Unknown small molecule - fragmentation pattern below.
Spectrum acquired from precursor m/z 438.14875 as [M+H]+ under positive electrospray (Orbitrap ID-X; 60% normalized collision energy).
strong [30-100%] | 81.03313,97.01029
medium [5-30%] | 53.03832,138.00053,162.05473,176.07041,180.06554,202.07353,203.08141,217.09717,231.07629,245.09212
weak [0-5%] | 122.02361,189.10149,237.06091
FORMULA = C23H23N3O4S
SMILES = COc1ccc(OC)c(-c2cc(C(=O)N(Cc3ccsc3)Cc3ccco3)n(C)n2)c1
